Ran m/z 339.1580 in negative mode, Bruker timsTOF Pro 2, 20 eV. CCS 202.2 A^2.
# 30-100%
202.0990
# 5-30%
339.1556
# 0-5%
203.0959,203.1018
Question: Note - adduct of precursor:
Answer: [M-H]-
Question: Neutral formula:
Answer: C17H20N6O2
Question: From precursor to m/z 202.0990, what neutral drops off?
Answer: C6H7N3O
Question: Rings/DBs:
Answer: 11
Question: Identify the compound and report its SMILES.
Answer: COc1cccc(-c2cc(NC(=O)NCc3ccnn3C)n(C)n2)c1
